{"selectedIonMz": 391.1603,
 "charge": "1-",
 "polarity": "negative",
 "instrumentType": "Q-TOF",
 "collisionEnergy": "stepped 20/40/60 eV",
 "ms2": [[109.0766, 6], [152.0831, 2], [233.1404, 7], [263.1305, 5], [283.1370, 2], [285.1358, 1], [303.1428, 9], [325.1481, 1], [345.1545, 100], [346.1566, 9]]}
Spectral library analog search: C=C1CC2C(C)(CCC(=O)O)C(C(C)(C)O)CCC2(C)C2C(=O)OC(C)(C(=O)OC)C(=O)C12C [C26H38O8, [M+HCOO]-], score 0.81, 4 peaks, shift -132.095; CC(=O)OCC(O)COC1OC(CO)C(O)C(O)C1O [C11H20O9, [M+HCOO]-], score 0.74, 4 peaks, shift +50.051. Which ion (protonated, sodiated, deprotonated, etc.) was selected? [M+HCOO]-. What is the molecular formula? C15H21F3N4O2. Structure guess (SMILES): N(C(=O)c1cnn(CCC)c1)C1CCC(C(F)(F)F)N(C(C)=O)C1.
